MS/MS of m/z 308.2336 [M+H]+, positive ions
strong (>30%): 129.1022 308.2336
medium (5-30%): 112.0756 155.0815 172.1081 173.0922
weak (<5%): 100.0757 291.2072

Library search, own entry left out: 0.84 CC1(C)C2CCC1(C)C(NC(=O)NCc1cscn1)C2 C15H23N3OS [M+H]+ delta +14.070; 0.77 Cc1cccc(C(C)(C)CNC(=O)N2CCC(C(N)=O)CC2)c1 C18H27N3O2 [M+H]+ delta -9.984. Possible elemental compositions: C17H29N3O2 (+1.1 ppm), C14H30FN3O3 (-2.6 ppm), C12H30ClN7 (+3.9 ppm), C16H34ClNO2 (-4.8 ppm); 6 CHNOPSFCl formulas within 5 ppm. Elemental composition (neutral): C17H29N3O2. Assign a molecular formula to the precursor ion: C17H30N3O2+. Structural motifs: amide; urea; pyrrolidine. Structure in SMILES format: CC1CN(C(=O)NC2CCC3CCCCC3C2)CC1C(N)=O. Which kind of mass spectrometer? Orbitrap ID-X. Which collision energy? NCE 20.
